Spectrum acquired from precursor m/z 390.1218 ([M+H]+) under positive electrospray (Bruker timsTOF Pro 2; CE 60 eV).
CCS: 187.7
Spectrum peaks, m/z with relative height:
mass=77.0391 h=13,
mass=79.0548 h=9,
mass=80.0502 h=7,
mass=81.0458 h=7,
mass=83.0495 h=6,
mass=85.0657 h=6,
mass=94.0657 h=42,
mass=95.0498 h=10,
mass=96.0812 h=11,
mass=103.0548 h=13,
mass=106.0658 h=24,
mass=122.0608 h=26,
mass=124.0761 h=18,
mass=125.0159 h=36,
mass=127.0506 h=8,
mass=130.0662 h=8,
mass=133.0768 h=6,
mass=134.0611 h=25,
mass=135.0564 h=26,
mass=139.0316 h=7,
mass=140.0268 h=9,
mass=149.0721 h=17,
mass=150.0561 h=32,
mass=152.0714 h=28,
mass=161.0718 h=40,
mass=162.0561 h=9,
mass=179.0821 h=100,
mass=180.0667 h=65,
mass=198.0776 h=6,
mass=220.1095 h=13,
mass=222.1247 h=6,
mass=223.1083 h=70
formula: C19H20ClN3O4
rdbe: 11
smiles: O=C1NCCN(C(=O)c2coc(C3CCOCC3)n2)C1c1ccccc1Cl
